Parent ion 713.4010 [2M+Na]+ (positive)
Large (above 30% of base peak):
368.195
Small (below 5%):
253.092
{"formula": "C19H27N3O3", "precursor_ion": "C38H54N6NaO6+", "fragments": "368.195 C19H27N3NaO3+", "instrument": "Bruker timsTOF Pro 2", "collision_energy": "40 eV", "ccs": "262.8"}
